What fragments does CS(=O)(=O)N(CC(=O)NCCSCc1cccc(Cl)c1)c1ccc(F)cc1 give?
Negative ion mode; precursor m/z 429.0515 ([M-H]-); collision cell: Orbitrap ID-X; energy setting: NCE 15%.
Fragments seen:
(78.9851,999)
(351.0713,101)
(156.9871,89)
(63.9617,87)
(271.0539,52)
(245.0382,28)
(193.0768,23)
